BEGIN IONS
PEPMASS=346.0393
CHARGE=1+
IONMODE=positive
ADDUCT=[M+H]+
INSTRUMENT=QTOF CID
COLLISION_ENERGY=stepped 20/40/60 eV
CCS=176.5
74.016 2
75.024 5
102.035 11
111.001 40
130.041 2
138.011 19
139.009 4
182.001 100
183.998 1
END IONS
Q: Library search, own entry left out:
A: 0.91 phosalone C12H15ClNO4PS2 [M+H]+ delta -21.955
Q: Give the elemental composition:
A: C16H9ClFN3O3
Q: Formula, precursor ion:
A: C16H10ClFN3O3+
Q: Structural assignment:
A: O=c1oc2cc(Cl)ccc2n1Cc1nc(-c2ccc(F)cc2)no1
